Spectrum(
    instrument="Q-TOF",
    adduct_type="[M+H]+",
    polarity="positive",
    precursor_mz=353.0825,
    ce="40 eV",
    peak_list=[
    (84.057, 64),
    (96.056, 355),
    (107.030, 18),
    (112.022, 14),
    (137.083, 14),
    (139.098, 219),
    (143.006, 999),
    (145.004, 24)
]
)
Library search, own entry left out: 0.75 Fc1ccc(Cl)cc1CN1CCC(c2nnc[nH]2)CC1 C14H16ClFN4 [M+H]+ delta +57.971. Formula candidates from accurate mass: C16H12N6O2S (+2.8 ppm), C15H14ClFN4O3 (+3.9 ppm), C7H13ClF4N8O2 (-9.6 ppm); 136 CHNOPSFCl formulas within 10 ppm. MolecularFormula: C15H14ClFN4O3. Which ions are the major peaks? 143.006 C7H5ClF+, 84.057 C3H6N3+. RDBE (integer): 10. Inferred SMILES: Cc1nnc2n1CC(C(=O)O)N(C(=O)Cc1c(F)cccc1Cl)C2.
